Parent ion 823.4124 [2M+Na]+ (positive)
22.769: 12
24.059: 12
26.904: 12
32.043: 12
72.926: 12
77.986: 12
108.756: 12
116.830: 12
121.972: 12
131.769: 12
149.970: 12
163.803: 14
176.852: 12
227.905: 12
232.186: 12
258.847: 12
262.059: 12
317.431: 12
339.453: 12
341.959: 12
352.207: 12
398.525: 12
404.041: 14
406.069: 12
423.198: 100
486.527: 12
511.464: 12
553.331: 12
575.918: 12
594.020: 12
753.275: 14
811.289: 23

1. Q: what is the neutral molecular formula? C21H28N4O4
2. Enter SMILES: CCOC1(c2nc(C3CCCO3)no2)CCN(C(=O)c2cccn2C2CC2)CC1
3. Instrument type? Bruker timsTOF Pro 2
4. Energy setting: 20 eV
5. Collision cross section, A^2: 257.7
